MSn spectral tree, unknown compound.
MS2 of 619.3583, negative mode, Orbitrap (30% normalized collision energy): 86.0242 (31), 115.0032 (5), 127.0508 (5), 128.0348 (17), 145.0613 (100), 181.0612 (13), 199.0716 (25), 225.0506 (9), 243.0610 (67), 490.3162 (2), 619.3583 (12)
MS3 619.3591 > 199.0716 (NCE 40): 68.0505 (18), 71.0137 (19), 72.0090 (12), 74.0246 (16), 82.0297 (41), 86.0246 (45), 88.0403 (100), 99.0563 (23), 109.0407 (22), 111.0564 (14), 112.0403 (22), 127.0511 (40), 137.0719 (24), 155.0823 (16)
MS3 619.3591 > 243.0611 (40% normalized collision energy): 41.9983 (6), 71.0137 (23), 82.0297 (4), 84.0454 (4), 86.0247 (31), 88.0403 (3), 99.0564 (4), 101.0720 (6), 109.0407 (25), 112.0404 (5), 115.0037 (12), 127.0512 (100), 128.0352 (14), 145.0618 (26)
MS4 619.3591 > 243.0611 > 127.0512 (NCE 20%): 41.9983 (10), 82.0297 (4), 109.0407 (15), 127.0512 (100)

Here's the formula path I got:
C33H51N2O9- -(C25H40O5)-> C8H11N2O4-
C33H51N2O9- -(C24H40O3)-> C9H11N2O6- -(C4H4O4)-> C5H7N2O2-
adduct	[M-H]-
formula	C33H52N2O9
smiles	CC(CCC(=O)O)C1CCC2C3CCC4CC(OC(=O)C(CC(=O)O)NC(=O)CCC(N)C(=O)O)CCC4(C)C3CCC12C
name	GSTO-IN-2
